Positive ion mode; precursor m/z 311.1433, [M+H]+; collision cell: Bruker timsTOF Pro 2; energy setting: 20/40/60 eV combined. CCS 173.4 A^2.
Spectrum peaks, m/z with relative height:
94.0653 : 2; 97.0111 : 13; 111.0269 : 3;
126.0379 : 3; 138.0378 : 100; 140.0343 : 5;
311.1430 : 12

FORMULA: C15H22N2O3S
SMILES: n1c(CNCC2(C(=O)OC)CCOCC2)sc2c1CCC2
NAME: methyl 4-{[({4H,5H,6H-cyclopenta[d][1,3]thiazol-2-yl}methyl)amino]methyl}oxane-4-carboxylate
